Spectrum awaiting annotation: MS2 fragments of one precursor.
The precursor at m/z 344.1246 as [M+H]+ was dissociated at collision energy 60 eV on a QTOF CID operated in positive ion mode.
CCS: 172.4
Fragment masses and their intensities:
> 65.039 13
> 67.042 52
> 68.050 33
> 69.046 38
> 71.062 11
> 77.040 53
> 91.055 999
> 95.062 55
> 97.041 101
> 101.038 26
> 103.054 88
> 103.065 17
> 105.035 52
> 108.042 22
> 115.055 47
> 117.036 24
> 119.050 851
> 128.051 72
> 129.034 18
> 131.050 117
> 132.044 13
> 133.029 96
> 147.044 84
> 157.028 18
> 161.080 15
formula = C17H17N3O5
groups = lactone; amide; benzene ring
smiles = Cc1noc(COC2CN(C(=O)C3Cc4ccccc4C(=O)O3)C2)n1
